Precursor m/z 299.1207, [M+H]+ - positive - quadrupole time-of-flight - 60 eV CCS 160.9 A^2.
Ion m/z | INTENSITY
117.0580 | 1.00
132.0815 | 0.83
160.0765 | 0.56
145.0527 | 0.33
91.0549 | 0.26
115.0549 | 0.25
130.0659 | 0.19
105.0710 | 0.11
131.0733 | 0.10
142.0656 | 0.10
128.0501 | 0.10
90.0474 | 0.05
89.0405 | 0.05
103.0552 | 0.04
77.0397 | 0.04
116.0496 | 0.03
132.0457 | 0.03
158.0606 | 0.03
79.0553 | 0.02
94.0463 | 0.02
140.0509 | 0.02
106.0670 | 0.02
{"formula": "C14H16F2N2O3", "smiles": "CN1C(=O)CC(C(=O)NCC(F)(F)CO)c2ccccc21"}
